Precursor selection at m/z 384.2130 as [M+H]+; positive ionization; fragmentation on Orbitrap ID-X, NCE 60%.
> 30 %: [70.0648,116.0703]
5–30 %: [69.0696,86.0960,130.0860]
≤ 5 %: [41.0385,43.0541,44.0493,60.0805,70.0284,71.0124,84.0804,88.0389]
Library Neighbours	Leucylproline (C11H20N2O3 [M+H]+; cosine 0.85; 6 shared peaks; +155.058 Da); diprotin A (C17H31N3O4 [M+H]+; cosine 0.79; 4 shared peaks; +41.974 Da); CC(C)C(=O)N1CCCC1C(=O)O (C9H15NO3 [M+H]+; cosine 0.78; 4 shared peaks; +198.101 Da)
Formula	C18H29N3O6
Groups	carboxylic acid, amide, pyrrolidine, epoxide
Smiles	O=C(O)C1CCCN1C(=O)C(NC(=O)C1OC1C(=O)NCCC)C(C)CC
